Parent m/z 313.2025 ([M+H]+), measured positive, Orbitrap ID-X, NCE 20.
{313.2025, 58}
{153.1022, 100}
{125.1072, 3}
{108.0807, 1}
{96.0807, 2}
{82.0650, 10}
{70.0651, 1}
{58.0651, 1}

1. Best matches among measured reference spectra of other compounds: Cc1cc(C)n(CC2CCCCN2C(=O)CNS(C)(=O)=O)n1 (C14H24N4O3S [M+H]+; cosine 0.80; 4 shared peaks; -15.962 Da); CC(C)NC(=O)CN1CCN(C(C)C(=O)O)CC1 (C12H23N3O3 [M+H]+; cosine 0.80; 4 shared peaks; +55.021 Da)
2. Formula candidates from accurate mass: C10H26ClFN8 (-0.2 ppm), C18H24N4O (+0.7 ppm), C8H22F2N10O (+2.0 ppm), C16H29N2O2P (-4.6 ppm), C17H28O5 (+5.0 ppm); 10 CHNOPSFCl formulas within 5 ppm
3. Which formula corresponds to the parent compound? C18H24N4O
4. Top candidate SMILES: CC(C)c1nc2ccccc2n1C1CN(C2CCCNC2=O)C1
